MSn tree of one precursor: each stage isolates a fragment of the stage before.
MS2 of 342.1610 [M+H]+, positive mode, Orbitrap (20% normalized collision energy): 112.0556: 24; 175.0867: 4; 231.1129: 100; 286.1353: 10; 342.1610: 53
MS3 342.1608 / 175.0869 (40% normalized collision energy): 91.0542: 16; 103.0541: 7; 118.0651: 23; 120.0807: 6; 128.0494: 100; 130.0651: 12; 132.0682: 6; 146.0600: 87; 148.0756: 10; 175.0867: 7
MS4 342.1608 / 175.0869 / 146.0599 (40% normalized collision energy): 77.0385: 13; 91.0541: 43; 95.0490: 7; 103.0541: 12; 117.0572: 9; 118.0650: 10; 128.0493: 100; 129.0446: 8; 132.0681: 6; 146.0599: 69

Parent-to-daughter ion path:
C19H21FN3O2+, minus C9H10FNO gives C10H11N2O+, minus CH3N gives C9H8NO+
formula	C19H20FN3O2
smiles	CCC(=O)N1CCc2ccc(NC(=O)Nc3ccccc3F)cc2C1
